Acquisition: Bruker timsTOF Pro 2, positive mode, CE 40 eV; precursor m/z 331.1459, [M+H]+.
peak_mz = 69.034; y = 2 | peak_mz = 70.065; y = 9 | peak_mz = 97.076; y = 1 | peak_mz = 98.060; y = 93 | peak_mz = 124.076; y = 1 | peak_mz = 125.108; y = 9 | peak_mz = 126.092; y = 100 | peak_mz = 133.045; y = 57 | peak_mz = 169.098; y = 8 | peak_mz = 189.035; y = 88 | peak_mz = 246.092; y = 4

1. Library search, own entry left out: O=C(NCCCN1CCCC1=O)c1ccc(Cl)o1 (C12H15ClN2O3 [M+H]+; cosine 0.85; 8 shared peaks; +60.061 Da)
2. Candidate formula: C18H19FN2O3
3. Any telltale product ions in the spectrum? 70.065 = pyrrolinium (proline/pyrrolidine immonium)
4. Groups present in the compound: amide, lactam, benzene ring, furan, aryl fluoride
5. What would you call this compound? 5-(4-fluorophenyl)-N-[3-(2-oxopyrrolidin-1-yl)propyl]furan-2-carboxamide
6. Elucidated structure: O=C(NCCCN1CCCC1=O)c1ccc(-c2ccc(F)cc2)o1
